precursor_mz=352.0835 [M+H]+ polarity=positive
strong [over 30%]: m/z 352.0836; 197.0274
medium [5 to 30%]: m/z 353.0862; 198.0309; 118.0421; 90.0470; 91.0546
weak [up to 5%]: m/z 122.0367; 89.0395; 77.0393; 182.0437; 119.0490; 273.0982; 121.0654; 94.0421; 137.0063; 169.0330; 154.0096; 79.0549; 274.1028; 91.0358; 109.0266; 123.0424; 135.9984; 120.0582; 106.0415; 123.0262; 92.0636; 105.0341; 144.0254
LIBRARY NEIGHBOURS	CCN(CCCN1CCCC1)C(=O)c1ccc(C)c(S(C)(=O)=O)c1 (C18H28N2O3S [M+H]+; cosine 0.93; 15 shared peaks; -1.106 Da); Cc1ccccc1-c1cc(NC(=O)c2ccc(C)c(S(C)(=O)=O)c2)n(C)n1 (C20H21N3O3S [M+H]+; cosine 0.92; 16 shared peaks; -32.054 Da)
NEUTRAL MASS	351.0752
CANDIDATE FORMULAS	C11H17F4NO5S (-0.4 ppm), C16H14FNO7 (+2.3 ppm), C14H16F3NO4S (+2.9 ppm), C12H19ClF4NO2P (-4.5 ppm); 105 CHNOPSFCl formulas within 10 ppm
FORMULA	C14H16F3NO4S
PRECURSOR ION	C14H17F3NO4S+
RDBE	6
SMILES	Cc1ccc(C(=O)N2CCC(O)(C(F)(F)F)C2)cc1S(C)(=O)=O
NAME	1-(3-methanesulfonyl-4-methylbenzoyl)-3-(trifluoromethyl)pyrrolidin-3-ol
INSTRUMENT	Bruker timsTOF Pro 2
COLLISION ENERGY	20/40/60 eV combined
